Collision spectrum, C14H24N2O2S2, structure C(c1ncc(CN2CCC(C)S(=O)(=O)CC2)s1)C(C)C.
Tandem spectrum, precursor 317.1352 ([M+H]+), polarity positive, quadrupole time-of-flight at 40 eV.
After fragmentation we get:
112.0224:100 C5H6NS+,142.0695:91 C7H12NS+,176.0750:76 C7H14NO2S+,154.0695:34 C8H12NS+,98.0069:11 C4H4NS+
121.0326:11 C4H9O2S+,99.0145:8 C4H5NS+,100.0219:5 C4H6NS+,96.0816:4 C6H10N+,132.0488:3 C5H10NOS+
110.0971:2 C7H12N+
